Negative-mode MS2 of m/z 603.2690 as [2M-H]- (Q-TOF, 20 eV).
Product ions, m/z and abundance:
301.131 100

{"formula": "C15H18N4O3"}
